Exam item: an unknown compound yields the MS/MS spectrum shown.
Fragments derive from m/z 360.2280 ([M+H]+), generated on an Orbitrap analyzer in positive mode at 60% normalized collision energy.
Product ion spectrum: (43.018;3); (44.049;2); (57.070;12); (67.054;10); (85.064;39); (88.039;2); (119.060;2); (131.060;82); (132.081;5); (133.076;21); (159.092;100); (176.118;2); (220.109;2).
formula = C20H29N3O3
smiles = CC(Cc1cccc2c1cnn2C1CCCCO1)NC(=O)OC(C)(C)C
